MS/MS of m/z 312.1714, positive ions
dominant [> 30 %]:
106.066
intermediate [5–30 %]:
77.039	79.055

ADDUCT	[M+H]+
NEUTRAL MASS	311.1634
CANDIDATE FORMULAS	C13H24F3N3S (-0.6 ppm), C18H21N3O2 (+2.4 ppm), C10H26ClN7S (-5.7 ppm); 24 CHNOPSFCl formulas within 10 ppm
FORMULA	C18H21N3O2
PRECURSOR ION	C18H22N3O2+
FRAGMENTS	106.066 C7H8N+, 79.055 C6H7+, 77.039 C6H5+
GROUPS	amide, benzene ring
SMILES	CCNC(=O)c1ccc(CNC(=O)c2[nH]ccc2C2CC2)cc1
INSTRUMENT	Bruker timsTOF Pro 2
COLLISION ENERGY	60 eV
CCS	182.1
